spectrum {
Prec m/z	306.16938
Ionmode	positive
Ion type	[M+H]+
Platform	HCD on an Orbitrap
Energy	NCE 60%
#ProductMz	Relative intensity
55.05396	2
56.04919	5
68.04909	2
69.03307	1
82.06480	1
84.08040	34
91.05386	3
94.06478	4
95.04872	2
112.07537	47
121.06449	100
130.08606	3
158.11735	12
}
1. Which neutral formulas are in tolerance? C15H25F2NOS (-1.3 ppm), C11H24N5O3P (+1.4 ppm), C17H23NO4 (-2.0 ppm), C18H24FNS (+2.5 ppm), C10H23N7O2S (-4.2 ppm); 9 CHNOPSFCl formulas within 5 ppm
2. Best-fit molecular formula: C17H23NO4
3. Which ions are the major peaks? 158.11735 C8H16NO2+; 130.08606 C6H12NO2+; 121.06449 C8H9O+; 112.07537 C6H10NO+; 94.06478 C6H8N+; 84.08040 C5H10N+; 56.04919 C3H6N+
4. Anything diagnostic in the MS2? 121.06449 = methoxybenzyl; 91.05386 = benzyl/tropylium; 84.08040 = tetrahydropyridinium (piperidine type)
5. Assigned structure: CCOC(=O)C1CCN(C(=O)Cc2ccc(OC)cc2)CC1
